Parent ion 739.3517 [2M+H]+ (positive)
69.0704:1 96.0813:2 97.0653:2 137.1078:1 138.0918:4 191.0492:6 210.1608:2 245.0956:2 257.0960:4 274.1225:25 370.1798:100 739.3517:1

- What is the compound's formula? C17H27N3O4S
- SMILES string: O=C1CCC(NS(=O)(=O)C2CN(C(=O)C3CCCC3)C2)C2(CCC2)N1
- MS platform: Bruker timsTOF Pro 2
- CE: stepped 20/40/60 eV
- CCS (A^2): 257.9
